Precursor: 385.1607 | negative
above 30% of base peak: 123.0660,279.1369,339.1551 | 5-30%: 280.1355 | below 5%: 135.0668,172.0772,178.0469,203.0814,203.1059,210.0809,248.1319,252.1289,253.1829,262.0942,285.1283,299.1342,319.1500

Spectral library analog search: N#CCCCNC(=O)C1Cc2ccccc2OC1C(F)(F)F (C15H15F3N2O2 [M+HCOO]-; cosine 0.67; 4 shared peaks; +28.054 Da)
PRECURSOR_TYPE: [M+HCOO]-
Predicted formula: C15H19F3N6
Major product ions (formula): 339.1551 C15H18F3N6-, 279.1369 C15H15N6-, 135.0668 C6H7N4-, 123.0660 C5H7N4-
Which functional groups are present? tertiary amine; piperidine; imidazole; pyrimidine; trifluoromethyl
What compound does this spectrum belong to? 2-({3-[1-methyl-4-(trifluoromethyl)-1H-imidazol-2-yl]piperidin-1-yl}methyl)pyrimidin-4-amine
Any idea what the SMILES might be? Cn1cc(C(F)(F)F)nc1C1CCCN(Cc2nccc(N)n2)C1
MS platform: Bruker timsTOF Pro 2
Which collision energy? 40 eV
CCS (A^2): 188.8
